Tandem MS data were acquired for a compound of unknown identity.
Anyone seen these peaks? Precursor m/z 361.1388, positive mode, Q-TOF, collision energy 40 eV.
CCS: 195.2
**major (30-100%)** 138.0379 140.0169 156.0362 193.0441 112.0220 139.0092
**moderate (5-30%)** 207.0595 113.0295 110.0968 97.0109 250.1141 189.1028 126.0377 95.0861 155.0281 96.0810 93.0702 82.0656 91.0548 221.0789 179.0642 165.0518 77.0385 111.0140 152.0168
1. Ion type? [M+H]+
2. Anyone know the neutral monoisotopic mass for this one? 360.1308
3. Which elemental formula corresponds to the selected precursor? C19H22FN2O2S+
4. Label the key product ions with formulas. 140.0169 C6H6NOS+, 139.0092 C6H5NOS+, 112.0220 C5H6NS+
5. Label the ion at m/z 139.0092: C6H5NOS+
6. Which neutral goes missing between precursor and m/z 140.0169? C13H16FNO
7. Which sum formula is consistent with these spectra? C19H21FN2O2S
8. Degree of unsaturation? 10
9. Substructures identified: amide, benzene ring, thiazole, aryl fluoride
10. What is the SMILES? Cc1nc(COc2ccc(F)cc2)sc1C(=O)NCC1(C2CC2)CC1
